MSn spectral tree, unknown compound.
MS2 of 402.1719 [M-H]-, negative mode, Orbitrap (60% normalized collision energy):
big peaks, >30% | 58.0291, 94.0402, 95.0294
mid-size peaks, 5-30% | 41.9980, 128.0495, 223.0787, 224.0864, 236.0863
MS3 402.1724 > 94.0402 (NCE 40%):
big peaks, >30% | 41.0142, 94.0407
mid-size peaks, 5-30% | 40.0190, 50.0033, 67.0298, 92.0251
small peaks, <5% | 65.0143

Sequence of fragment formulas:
C23H21FN5O- -(C19H17FN2O)-> C4H4N3-
Formula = C23H22FN5O
Name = N-(2-(4-fluorophenyl)-2-(1H-indol-3-yl)ethyl)-3-(2-pyrimidinylamino)propanamide
Smiles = O=C(CCNc1ncccn1)NCC(c1ccc(F)cc1)c1c[nH]c2ccccc12
